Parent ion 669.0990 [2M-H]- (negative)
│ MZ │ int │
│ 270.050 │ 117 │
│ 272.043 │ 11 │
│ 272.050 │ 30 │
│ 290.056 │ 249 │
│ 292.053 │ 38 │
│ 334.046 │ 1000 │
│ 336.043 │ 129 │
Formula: C14H13ClF3NO3. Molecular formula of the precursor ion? C28H25Cl2F6N2O6-. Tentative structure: Cc1ccc(C(=O)N2CCC(C(=O)O)(C(F)(F)F)C2)c(Cl)c1. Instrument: Bruker timsTOF Pro 2. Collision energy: 20 eV. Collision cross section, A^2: 232.2.
